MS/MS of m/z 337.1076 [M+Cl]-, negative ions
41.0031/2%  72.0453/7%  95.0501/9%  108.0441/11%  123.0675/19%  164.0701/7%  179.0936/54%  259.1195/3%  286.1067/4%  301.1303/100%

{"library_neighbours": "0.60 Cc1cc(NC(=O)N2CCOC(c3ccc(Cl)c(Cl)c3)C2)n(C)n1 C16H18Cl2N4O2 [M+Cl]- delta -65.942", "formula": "C15H18N4O3", "fragments": "301.1303 C15H17N4O3-; 286.1067 C14H14N4O3-; 179.0936 C8H11N4O-; 164.0701 C7H8N4O-; 123.0675 C5H7N4-; 108.0441 C4H4N4-; 95.0501 C6H7O-; 72.0453 C3H6NO-", "smiles": "Cc1cc(C(=O)Nc2nn(C)c3c2CC(C)C(=O)N3)c(C)o1", "instrument": "Orbitrap ID-X, MSn scans merged into one pseudo-MS2", "collision_energy": "stepped or merged NCE 15/20/40/60"}
